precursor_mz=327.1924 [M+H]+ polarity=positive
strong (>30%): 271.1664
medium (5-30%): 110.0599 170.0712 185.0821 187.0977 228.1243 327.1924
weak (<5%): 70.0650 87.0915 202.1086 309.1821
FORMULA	C17H22N6O
FRAGMENTS	271.1664 C14H19N6+; 228.1243 C12H14N5+; 202.1086 C10H12N5+; 187.0977 C10H11N4+; 185.0821 C10H9N4+; 170.0712 C10H8N3+; 110.0599 C6H8NO+; 70.0650 C4H8N+
SMILES	CCC(=O)N1CCN(c2ccc(Nc3cccc(C)n3)nn2)CC1
INSTRUMENT	Orbitrap ID-X
COLLISION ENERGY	45% (normalized)
